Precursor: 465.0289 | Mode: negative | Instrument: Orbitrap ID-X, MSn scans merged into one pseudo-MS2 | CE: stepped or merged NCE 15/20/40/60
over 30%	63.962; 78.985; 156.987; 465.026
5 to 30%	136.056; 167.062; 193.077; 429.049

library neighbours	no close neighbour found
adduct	[M+Cl]-
candidate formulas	C32H8F2 (+0.2 ppm), C18H20ClFN2O3S2 (+1.6 ppm), C15H13ClF2N6O5 (-2.1 ppm); 166 CHNOPSFCl formulas within 5 ppm
formula	C18H20ClFN2O3S2
precursor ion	C18H20Cl2FN2O3S2-
rdbe	9
smiles	N(CCSCc1cccc(Cl)c1)C(=O)CN(c1ccc(F)cc1)S(C)(=O)=O
name	N-{2-[(3-chlorobenzyl)sulfanyl]ethyl}-2-[4-fluoro(methylsulfonyl)anilino]acetamide
